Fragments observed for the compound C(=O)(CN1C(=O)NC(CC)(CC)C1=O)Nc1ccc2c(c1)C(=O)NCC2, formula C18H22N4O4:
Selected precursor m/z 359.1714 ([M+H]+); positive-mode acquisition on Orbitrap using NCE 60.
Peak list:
```
peak 56.013 6 <C2H2NO+>;
peak 56.049 9 <C3H6N+>;
peak 57.033 3 <C3H5O+>;
peak 58.065 11 <C3H8N+>;
peak 69.070 17 <C5H9+>;
peak 70.029 13 <C3H4NO+>;
peak 70.065 26 <C4H8N+>;
peak 84.044 3 <C4H6NO+>;
peak 84.081 9 <C5H10N+>;
peak 97.065 3 <C6H9O+>;
peak 98.096 75 <C6H12N+>;
peak 105.033 20 <C7H5O+>;
peak 112.076 34 <C6H10NO+>;
peak 118.065 3 <C8H8N+>;
peak 120.081 100 <C8H10N+>;
peak 134.060 3 <C8H8NO+>;
peak 141.102 73 <C7H13N2O+>;
peak 145.076 4 <C9H9N2+>;
peak 163.087 41 <C9H11N2O+>;
peak 175.087 4 <C10H11N2O+>
```
